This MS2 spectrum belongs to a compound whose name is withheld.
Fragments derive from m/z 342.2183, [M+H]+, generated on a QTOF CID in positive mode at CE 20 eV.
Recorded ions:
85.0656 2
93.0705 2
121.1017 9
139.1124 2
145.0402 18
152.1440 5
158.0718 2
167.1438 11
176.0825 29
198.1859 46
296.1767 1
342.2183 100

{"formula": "C20H27N3O2", "groups": "amide; pyridine", "smiles": "CCOC1CC(N(C)C(=O)c2c[nH]c3cccnc23)C12CCCCC2"}
